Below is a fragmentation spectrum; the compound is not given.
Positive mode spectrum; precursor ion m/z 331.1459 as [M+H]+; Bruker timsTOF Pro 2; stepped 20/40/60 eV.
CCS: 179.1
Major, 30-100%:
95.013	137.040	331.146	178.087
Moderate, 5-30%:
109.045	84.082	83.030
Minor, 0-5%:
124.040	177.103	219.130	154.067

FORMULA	C18H19FN2O3
SMILES	c1cc(C)cc(C(=O)NC2CCN(C(=O)c3ccoc3)CC2)c1F
